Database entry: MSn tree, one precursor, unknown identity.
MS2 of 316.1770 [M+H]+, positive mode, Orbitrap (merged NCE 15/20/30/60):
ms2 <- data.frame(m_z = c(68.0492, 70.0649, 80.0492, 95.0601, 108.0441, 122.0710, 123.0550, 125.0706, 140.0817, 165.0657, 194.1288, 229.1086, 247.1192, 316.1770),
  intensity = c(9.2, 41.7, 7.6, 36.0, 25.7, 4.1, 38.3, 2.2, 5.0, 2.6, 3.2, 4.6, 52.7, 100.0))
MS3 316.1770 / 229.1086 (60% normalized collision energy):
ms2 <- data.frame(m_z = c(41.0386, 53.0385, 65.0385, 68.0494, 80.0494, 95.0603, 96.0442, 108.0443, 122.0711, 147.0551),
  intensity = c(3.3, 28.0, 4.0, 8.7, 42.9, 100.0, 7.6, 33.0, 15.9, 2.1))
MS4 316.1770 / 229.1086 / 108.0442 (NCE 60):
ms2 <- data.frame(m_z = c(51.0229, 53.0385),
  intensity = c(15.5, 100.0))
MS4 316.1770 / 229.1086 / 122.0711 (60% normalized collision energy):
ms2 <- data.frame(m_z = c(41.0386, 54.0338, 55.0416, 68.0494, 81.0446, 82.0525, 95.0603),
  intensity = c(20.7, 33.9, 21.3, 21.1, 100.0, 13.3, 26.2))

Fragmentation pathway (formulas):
C16H22N5O2+, minus C4H9NO gives C12H13N4O+, minus C6H7N3 gives C6H6NO+
C16H22N5O2+, minus C4H9NO gives C12H13N4O+, minus C6H5NO gives C6H8N3+
Formula	C16H21N5O2
Smiles	Cc1cnn(CC(=O)NCc2ccncc2OC2CCNC2)c1
